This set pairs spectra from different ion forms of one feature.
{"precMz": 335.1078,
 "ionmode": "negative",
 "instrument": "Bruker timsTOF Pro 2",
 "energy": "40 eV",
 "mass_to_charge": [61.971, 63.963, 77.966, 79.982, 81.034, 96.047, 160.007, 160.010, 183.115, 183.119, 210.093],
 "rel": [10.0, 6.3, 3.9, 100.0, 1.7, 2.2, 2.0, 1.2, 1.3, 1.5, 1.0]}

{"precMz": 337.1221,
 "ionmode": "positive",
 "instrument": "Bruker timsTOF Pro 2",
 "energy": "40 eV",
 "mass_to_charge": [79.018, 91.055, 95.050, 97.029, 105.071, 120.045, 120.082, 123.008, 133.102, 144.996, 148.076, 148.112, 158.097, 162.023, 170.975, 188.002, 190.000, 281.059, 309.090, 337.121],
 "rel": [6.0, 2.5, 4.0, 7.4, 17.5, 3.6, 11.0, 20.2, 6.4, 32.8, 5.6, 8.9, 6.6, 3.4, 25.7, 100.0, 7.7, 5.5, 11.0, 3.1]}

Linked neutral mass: 336.1151 from 335.1078 as [M-H]-; 336.1148 from 337.1221 as [M+H]+
{"formula": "C16H20N2O4S", "fragments": "from the [M-H]- precursor, 79.982 H2NO2S-, 77.966 NO2S-, 63.963 O2S-, 61.971 NOS-", "smiles": "CCc1ccc(CC)c(NC(=O)c2cc(S(N)(=O)=O)c(C)o2)c1"}
